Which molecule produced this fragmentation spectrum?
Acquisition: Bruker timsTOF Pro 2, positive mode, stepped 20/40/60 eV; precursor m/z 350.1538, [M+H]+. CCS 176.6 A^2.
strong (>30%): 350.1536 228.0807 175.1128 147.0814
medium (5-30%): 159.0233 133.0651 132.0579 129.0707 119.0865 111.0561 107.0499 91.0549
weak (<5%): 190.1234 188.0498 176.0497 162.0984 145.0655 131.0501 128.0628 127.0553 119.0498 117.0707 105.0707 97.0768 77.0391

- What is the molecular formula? C17H23N3O3S
- Write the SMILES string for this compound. CCOc1ccc(C2CCCN2S(=O)(=O)c2c(C)cnn2C)cc1
